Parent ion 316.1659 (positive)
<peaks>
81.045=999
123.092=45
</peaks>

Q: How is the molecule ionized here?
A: [M+H]+
Q: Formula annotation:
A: C17H21N3O3
Q: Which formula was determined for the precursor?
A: C17H22N3O3+
Q: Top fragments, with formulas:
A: 123.092 C7H11N2+; 81.045 C4H5N2+
Q: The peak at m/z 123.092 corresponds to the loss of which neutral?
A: C10H11NO3
Q: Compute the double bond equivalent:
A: 9
Q: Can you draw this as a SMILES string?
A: CC(C)n1ccc(CN2CCOc3ccccc3C2C(=O)O)n1
Q: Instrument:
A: Bruker timsTOF Pro 2
Q: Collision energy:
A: 60 eV
Q: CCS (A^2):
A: 171.9
